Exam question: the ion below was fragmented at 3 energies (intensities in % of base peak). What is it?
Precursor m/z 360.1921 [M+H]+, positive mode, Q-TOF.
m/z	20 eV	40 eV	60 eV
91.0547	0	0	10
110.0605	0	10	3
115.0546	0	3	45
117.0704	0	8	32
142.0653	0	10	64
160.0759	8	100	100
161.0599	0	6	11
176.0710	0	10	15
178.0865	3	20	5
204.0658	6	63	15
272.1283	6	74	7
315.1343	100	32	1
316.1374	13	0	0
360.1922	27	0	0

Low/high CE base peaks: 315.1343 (C17H19N2O4+) / 160.0759 (C10H10NO+).
For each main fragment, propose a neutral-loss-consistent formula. 315.1343 C17H19N2O4+, 272.1283 C16H18NO3+, 204.0658 C11H10NO3+, 178.0865 C10H12NO2+, 176.0710 C10H10NO2+, 161.0599 C10H9O2+, 160.0759 C10H10NO+, 142.0653 C10H8N+
Elemental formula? C19H25N3O4
Structure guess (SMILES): c12cccc(C(=O)O)c1CN(C(=O)C1CCN(C(=O)N(C)C)CC1)CC2
